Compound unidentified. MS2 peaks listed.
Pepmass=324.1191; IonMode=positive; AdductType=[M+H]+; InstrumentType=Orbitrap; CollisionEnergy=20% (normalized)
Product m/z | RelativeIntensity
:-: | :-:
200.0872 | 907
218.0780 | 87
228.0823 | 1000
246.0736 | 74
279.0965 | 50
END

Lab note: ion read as [M+H]+, so M = 324.1191 - 1.0073 = 323.1118 Da.
Exam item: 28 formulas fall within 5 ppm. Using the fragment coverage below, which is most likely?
C20H15F2NO -1.1 ppm, 98%
C12H17ClF3N5 -2.0 ppm, 98%
C11H18FN3O7 -3.3 ppm, 98%
C7H14F5N7O2 -3.4 ppm, 98%
C15H18FN3O2S +4.5 ppm, 100%
Coverage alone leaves C20H15F2NO and C15H18FN3O2S tied. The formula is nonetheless C20H15F2NO (-1.1 ppm, RDBE 13).
Identify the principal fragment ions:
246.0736 C14H10F2NO+, loss of benzene (C6H6)
228.0823 C14H11FNO+, loss of C6H5F
218.0780 C13H10F2N+, loss of C7H6O
200.0872 C13H11FN+, loss of C7H5FO
Substructures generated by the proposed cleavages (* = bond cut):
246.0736 *C(C(N)=O)(c1ccc(F)cc1)c1ccc(F)cc1
These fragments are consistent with Senicapoc, C20H15F2NO (NC(=O)C(c1ccccc1)(c1ccc(F)cc1)c1ccc(F)cc1).
